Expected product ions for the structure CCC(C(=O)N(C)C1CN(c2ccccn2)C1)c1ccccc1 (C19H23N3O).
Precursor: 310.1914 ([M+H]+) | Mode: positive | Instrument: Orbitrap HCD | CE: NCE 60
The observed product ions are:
44.0493 25 C2H6N+
70.0648 56 C4H8N+
78.0335 23 C5H4N+
91.0539 516 C7H7+
95.0602 36 C5H7N2+
96.0441 121 C5H6NO+
106.0649 51 C7H8N+
107.0601 143 C6H7N2+
110.0599 29 C6H8NO+
116.0493 46 C8H6N+
118.0524 29 C7H6N2+
119.0853 71 C9H11+
121.0758 25 C7H9N2+
132.0681 75 C8H8N2+
133.0759 999 C8H9N2+
134.0599 89 C8H8NO+
151.0866 230 C8H11N2O+
